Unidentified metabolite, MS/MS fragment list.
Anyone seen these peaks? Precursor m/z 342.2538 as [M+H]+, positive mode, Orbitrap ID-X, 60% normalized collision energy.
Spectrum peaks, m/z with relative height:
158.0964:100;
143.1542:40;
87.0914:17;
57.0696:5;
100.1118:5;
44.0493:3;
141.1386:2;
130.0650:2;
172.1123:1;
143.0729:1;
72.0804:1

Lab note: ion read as [M+H]+, so M = 342.2538 - 1.0073 = 341.2465 Da.
A 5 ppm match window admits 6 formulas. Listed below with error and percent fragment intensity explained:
C21H31N3O -0.6 ppm, 100%
C11H29F2N9O +0.6 ppm, 42%
C14H28FN9 +4.0 ppm, 42%
Record: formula C21H31N3O; mass accuracy -0.6 ppm; RDBE 8; chosen by fragment support.
Main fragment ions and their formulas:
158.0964 C11H12N+, loss of C10H20N2O
143.1542 C8H19N2+, loss of C13H13NO
100.1118 C6H14N+, loss of C15H18N2O
87.0914 C4H11N2+, loss of C17H21NO
57.0696 C4H9+, loss of C17H23N3O; butyl cation
44.0493 C2H6N+, loss of C19H26N2O
The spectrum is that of 3-(1-ETHYL-1H-INDOL-6-YL)-1-[4-(2-METHYLPROPYL)PIPERAZIN-1-YL]PROPAN-1-ONE, C21H31N3O, SMILES C(Cc1ccc2ccn(CC)c2c1)C(=O)N1CCN(CC(C)C)CC1.
